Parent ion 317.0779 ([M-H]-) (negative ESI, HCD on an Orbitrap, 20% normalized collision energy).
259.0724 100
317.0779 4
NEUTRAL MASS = 318.0852
FORMULA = C15H14N2O6
RDBE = 10
SMILES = O=C(O)COc1cccc2c1CN(C1CCC(=O)NC1=O)C2=O
